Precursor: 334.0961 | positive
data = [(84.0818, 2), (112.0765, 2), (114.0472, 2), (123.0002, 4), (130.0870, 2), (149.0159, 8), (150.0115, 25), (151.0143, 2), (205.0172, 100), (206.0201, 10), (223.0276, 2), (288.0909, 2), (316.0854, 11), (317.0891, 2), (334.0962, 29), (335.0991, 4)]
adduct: [M+H]+
candidate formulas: C16H16ClN3O3 (+2.4 ppm), C14H21ClNO4P (-2.5 ppm), C11H16ClF4N3O2 (+6.3 ppm), C8H21FN5O2PS2 (+9.0 ppm); 76 CHNOPSFCl formulas within 10 ppm
formula: C16H16ClN3O3
fragments: 316.0854 C16H15ClN3O2+, 205.0172 C10H6ClN2O+
smiles: O=C(O)C1CCCN(C(=O)c2cc(-c3ccccc3Cl)[nH]n2)C1
instrument: Bruker timsTOF Pro 2
collision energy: stepped 20/40/60 eV
ccs: 176.5
